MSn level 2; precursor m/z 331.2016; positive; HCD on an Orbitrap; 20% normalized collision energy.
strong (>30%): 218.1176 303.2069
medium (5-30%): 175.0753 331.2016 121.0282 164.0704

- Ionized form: [M+H]+
- Which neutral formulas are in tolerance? C19H26N2O3 (-0.1 ppm), C16H27FN2O4 (-3.5 ppm), C14H26F4N2O2 (+3.9 ppm); 14 CHNOPSFCl formulas within 5 ppm
- Which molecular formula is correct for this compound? C19H26N2O3
- For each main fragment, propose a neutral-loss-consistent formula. 303.2069 C18H27N2O2+; 218.1176 C13H16NO2+; 175.0753 C11H11O2+
- Give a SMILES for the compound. CC(C)CC1C(=O)NCCN1C(=O)c1ccc(OCC2CC2)cc1
